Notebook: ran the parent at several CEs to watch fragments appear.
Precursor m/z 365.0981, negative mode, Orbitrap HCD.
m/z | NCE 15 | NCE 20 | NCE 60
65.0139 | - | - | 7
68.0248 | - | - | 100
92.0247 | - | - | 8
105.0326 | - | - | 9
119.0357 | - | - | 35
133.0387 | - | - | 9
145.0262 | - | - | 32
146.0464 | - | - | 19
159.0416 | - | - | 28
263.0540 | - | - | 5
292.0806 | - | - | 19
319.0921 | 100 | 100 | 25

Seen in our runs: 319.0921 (C14H10F3N6-) tops the low-energy scan, 68.0248 (C2H2N3-) tops the high-energy scan.
Which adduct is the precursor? [M+HCOO]-
Anyone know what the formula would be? C14H11F3N6
SMILES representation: FC(F)(F)c1cccc(CNc2cc(-n3cncn3)ncn2)c1
Record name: 6-(1H-1,2,4-triazol-1-yl)-N-{[3-(trifluoromethyl)phenyl]methyl}pyrimidin-4-amine
